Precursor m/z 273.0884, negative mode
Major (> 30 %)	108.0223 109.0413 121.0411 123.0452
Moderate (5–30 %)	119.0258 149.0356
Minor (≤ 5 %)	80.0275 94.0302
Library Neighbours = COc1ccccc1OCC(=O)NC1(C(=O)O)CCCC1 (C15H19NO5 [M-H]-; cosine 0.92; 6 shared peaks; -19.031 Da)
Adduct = [M-H]-
Candidate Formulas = C14H14N2O4 (+1.2 ppm), C11H15FN2O5 (-3.0 ppm), C9H20FO6P (-9.0 ppm), C8H19ClN2O6 (+9.2 ppm); 33 CHNOPSFCl formulas within 10 ppm
Formula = C14H14N2O4
Smiles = COc1cccc(OCC(=O)Nc2cccnc2O)c1
Instrument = Bruker timsTOF Pro 2
Collision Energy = 40 eV
Ccs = 160.9
